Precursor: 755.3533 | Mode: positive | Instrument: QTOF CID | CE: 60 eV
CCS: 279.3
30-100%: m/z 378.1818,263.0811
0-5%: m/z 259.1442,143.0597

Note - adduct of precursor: [2M+H]+. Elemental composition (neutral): C22H23N3O3. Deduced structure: Cc1nc2ccccc2c(=O)n1-c1ccc(C(=O)N2CC(C)C(CO)C2)cc1.
